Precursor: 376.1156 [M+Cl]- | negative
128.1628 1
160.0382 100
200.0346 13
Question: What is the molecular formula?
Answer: C15H18F3N5O
Question: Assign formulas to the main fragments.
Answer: 160.0382 C7H5F3N-
Question: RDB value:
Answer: 8
Question: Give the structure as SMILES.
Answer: Cc1nnc(CN(C)CC(=O)Nc2cccc(C(F)(F)F)c2)n1C
Question: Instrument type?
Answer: Bruker timsTOF Pro 2
Question: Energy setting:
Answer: 60 eV
Question: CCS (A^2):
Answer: 263.0
